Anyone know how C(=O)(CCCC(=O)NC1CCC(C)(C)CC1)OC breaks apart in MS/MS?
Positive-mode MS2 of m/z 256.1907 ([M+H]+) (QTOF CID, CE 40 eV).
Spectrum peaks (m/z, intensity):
high (30-100%):
86.0607	101.0601
mid (5-30%):
69.0707	96.0450	111.1171	114.0552	129.0552	196.1704
low (0-5%):
128.1443
